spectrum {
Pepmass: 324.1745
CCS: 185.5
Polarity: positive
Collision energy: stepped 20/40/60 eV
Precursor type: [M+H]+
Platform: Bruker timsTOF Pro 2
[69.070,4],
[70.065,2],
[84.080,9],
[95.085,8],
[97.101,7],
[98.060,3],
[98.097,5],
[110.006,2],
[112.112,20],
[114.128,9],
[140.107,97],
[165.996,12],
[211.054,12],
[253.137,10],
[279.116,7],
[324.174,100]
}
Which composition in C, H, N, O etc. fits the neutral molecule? C16H25N3O2S
Calculated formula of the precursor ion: C16H26N3O2S+
Any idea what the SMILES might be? CCNC(=O)c1cc(NC(=O)N2CCCCCCC2)c(C)s1
